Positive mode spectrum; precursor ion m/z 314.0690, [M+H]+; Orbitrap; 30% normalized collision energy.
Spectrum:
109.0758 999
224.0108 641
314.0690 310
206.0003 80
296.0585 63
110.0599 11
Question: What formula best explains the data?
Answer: C16H12ClN3O2
Question: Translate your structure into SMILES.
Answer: Cc1cccnc1NC(=O)c1c[nH]c2c(Cl)cccc2c1=O
